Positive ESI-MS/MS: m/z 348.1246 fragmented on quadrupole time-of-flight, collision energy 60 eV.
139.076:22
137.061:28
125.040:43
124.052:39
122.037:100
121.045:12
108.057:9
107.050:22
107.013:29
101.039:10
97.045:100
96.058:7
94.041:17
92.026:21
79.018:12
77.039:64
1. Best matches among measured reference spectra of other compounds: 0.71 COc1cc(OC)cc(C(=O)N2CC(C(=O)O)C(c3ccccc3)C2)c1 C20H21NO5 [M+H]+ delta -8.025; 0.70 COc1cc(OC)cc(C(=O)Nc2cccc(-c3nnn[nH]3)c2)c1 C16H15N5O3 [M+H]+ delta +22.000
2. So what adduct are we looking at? [M+H]+
3. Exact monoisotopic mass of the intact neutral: 347.1169
4. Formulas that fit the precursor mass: C12H26ClNO6S (+1.1 ppm), C18H18FNO5 (+1.2 ppm), C12H19FN5O4P (+4.2 ppm), C16H18ClN5O2 (+7.0 ppm), C9H22ClN5O7 (-9.9 ppm); 77 CHNOPSFCl formulas within 10 ppm
5. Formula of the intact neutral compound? C18H18FNO5
6. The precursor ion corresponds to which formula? C18H19FNO5+
7. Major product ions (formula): 122.037 C7H6O2+, 97.045 C6H6F+, 77.039 C6H5+
8. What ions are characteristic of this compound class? 77.039 = phenyl
9. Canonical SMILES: COc1cc(OC)cc(C(=O)NC(CC(=O)O)c2ccc(F)cc2)c1
10. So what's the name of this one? 3-[(3,5-dimethoxyphenyl)formamido]-3-(4-fluorophenyl)propanoic acid
